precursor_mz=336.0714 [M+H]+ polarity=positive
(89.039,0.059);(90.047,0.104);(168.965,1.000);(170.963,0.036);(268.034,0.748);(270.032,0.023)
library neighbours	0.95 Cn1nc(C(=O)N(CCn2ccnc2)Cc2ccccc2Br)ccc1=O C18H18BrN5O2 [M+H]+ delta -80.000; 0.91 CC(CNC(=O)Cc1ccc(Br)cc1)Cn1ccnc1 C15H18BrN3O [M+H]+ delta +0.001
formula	C15H18BrN3O
fragments	268.034 C12H15BrNO+, 168.965 C7H6Br+, 90.047 C7H6+, 89.039 C7H5+
smiles	CCC(=O)N(CCn1ccnc1)Cc1ccccc1Br
instrument	Bruker timsTOF Pro 2
collision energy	stepped 20/40/60 eV
ccs	164.3
